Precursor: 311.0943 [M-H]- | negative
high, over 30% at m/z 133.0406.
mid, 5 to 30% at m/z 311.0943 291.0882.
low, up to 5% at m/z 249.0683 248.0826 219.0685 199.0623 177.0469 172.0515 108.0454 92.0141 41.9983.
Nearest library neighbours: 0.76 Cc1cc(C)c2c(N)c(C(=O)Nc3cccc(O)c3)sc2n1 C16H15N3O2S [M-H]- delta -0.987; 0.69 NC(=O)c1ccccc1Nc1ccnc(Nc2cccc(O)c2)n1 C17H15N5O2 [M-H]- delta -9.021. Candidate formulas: C8H17FN6O4S (-0.1 ppm), C16H13FN4O2 (-2.2 ppm), C11H22ClN2O4P (+3.2 ppm); 26 CHNOPSFCl formulas within 5 ppm. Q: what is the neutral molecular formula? C16H13FN4O2. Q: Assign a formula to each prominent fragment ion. 291.0882 C16H11N4O2-; 199.0623 C10H7N4O-. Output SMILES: c1cc(O)cc(Nc2ncc(F)c(Nc3cccc(O)c3)n2)c1. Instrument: Orbitrap ID-X. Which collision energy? 45% (normalized).
